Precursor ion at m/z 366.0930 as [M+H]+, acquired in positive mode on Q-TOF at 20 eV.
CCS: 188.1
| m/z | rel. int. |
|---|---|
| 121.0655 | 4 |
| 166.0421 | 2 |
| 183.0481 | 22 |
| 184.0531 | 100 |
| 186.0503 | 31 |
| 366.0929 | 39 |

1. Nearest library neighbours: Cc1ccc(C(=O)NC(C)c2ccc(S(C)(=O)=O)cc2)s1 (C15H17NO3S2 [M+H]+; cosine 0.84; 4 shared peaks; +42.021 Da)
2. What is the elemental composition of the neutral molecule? C18H20ClNO3S
3. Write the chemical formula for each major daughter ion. 184.0531 C9H11ClNO+; 183.0481 C9H11O2S+; 121.0655 C8H9O+
4. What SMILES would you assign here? CN(C(=O)Cc1ccccc1Cl)C(C)c1ccc(S(C)(=O)=O)cc1
5. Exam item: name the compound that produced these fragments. 2-(2-chlorophenyl)-N-[1-(4-methanesulfonylphenyl)ethyl]-N-methylacetamide
